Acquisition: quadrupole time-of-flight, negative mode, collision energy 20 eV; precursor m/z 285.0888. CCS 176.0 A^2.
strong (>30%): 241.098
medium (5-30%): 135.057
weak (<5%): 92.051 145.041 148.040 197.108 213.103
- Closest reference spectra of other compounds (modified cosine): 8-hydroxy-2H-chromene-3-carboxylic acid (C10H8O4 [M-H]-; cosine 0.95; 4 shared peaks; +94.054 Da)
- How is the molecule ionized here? [M-H]-
- What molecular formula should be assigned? C15H14N2O4
- Deduced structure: Cc1ccncc1C(=O)N1CCc2occc2C1C(=O)O
